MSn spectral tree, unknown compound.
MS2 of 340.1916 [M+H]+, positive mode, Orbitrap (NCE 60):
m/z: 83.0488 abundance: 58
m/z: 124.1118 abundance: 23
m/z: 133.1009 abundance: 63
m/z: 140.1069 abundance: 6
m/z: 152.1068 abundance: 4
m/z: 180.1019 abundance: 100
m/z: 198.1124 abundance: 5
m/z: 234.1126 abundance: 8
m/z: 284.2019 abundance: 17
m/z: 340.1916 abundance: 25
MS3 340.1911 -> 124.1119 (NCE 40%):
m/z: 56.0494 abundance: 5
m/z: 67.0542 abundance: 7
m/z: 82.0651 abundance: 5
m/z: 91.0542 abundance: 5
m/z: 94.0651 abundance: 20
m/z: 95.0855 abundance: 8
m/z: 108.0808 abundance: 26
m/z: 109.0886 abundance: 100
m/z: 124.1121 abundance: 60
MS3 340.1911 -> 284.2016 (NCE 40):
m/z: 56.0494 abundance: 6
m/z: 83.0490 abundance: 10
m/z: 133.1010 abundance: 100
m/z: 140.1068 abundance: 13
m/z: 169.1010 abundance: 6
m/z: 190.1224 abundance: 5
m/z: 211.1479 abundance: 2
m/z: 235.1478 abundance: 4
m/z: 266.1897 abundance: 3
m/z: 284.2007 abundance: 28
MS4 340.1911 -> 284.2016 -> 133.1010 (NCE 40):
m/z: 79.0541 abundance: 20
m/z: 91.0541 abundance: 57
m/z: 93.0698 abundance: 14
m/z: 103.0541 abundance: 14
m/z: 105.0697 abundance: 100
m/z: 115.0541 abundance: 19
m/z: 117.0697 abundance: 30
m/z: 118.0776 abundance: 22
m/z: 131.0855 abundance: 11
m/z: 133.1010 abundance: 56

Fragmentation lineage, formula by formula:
C21H26NO3+ -(C2O2)-> C19H26NO+
What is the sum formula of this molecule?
C21H25NO3
Identify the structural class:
Quinolines and derivatives / Phenylquinolines
Proposed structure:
Cc1cc(C)c(-c2c(O)c3c(n(C)c2=O)CC(C)(C)CC3=O)c(C)c1
